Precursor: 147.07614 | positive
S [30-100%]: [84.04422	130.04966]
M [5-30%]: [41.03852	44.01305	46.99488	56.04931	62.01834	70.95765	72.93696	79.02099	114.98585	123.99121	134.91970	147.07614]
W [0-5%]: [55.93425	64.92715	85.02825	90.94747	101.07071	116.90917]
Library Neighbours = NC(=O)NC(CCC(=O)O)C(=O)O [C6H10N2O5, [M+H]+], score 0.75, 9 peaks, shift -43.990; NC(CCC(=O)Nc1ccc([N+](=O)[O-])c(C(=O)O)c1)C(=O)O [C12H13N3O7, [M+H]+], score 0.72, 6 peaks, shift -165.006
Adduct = [M+H]+
Candidate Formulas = C5H10N2O3 (-1.9 ppm)
Formula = C5H10N2O3
Precursor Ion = C5H11N2O3+
Class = Organic acids and derivatives > Carboxylic acids and derivatives > Amino acids, peptides, and analogues
Np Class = Amino acids and Peptides > Small peptides > Aminoacids
Smiles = NC(=O)CCC(N)C(=O)O
Name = glutamine
Instrument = Orbitrap ID-X, MSn scans merged into one pseudo-MS2
Collision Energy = NCE 15/20/40/60 merged
